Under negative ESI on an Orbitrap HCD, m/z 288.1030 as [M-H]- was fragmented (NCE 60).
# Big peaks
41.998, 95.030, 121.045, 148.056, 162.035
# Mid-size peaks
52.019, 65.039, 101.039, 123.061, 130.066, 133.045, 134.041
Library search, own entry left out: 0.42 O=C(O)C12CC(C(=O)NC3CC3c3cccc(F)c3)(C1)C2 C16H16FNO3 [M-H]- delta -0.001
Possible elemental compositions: C9H13F2N7O2 (+1.4 ppm), C12H15N7S (-2.4 ppm), C13H21Cl2N3 (-3.4 ppm), C16H16FNO3 (-4.0 ppm), C8H18ClF2N5O2 (-5.0 ppm); 18 CHNOPSFCl formulas within 5 ppm
Formula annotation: C16H16FNO3
Identify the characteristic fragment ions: 41.998 = cyanate
SMILES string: O=C(O)c1ccc(F)c2c1CN(C(=O)C1CC=CC1)CC2
